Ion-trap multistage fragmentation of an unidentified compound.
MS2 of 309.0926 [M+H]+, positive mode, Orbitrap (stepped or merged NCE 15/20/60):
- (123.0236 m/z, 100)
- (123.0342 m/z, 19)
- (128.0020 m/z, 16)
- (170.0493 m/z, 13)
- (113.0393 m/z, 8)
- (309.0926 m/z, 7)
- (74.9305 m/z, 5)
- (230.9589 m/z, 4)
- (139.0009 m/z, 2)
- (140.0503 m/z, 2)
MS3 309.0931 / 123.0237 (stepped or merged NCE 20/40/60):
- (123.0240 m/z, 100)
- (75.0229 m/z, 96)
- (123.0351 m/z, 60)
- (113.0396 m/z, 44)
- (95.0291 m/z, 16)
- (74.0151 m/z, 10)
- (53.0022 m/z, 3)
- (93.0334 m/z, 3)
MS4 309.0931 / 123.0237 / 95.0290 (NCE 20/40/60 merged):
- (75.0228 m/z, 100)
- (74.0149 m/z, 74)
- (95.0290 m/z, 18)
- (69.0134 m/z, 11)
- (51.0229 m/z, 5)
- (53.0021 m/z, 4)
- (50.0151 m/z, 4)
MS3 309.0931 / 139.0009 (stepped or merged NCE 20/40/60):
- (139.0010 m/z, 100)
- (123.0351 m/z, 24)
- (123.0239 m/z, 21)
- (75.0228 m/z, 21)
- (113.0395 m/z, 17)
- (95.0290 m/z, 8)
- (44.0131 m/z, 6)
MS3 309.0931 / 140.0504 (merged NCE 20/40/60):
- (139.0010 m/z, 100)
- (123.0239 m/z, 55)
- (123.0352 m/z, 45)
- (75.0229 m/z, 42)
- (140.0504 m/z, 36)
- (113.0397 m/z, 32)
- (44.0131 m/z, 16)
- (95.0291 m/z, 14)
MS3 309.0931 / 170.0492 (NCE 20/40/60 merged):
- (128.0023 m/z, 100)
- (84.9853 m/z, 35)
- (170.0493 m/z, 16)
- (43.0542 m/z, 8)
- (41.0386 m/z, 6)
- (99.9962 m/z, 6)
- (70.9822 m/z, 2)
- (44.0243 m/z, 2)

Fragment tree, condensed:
C12H14FN6OS+, minus C5H10N6S gives C7H4FO+, minus CO gives C6H4F+
C12H14FN6OS+, minus C5H7N5S gives C7H7FNO+
C12H14FN6OS+, minus C7H6FNO gives C5H8N5S+
1. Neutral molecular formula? C12H13FN6OS
2. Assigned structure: CCCn1nnc(NC(=S)NC(=O)c2ccc(F)cc2)n1
